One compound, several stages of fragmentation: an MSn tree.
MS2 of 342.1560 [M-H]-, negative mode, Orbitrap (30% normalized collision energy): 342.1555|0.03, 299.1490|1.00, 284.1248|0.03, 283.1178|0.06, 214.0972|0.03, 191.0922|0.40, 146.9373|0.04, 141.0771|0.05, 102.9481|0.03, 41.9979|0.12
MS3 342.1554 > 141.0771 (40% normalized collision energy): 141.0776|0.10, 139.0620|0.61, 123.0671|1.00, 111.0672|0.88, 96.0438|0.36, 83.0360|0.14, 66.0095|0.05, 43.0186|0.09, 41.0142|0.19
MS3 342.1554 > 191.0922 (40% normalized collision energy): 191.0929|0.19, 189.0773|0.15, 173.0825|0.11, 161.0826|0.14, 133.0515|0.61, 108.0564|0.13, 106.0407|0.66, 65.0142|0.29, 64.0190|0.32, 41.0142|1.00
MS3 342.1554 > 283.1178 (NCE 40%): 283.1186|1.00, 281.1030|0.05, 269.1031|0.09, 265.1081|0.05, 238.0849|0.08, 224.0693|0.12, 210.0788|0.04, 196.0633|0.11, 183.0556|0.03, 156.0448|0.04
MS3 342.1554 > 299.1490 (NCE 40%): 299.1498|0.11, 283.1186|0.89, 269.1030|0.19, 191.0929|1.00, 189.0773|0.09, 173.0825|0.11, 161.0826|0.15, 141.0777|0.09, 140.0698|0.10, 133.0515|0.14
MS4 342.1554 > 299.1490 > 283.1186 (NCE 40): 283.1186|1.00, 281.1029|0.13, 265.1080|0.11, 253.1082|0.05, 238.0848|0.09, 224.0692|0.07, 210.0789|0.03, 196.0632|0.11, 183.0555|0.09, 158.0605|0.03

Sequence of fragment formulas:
C17H20N5O3- -(C12H11NO2)-> C5H9N4O-
C17H20N5O3- -(C2H5NO)-> C15H15N4O2-
C17H20N5O3- -(CHNO)-> C16H19N4O2- -(CH4)-> C15H15N4O2-
Formula	C17H21N5O3
Smiles	C(CO)Cc1nc2n(n1)C(c1ccc(OC)cc1)C(C(N)=O)=C(C)N2
